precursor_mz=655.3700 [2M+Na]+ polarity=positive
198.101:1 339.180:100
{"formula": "C17H24N4O2", "groups": "alcohol, urea, benzene ring, pyrazole", "smiles": "Cn1nc(CCNC(=O)NCCC2(O)CCC2)c2ccccc21", "instrument": "Bruker timsTOF Pro 2", "collision_energy": "20/40/60 eV combined", "ccs": "252.4"}
